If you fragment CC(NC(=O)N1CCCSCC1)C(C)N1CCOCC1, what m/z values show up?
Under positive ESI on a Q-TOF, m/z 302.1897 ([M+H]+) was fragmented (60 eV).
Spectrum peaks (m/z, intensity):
Ion m/z	I(rel)	annotation
67.055	16	C5H7+
70.030	5	C3H4NO+
70.066	5	C4H8N+
73.011	86	C3H5S+
74.007	5	C2H4NS+
75.027	39	C3H7S+
76.022	5	C2H6NS+
87.986	6
88.022	91	C3H6NS+
88.076	11	C4H10NO+
90.038	37	C3H8NS+
98.061	6	C5H8NO+
99.027	9	C5H7S+
101.043	100	C5H9S+
102.042	12
116.017	45	C4H6NOS+
116.053	17	C5H10NS+
118.069	68	C5H12NS+
142.124	20	C8H16NO+
144.048	21	C6H10NOS+
CCS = 169.5
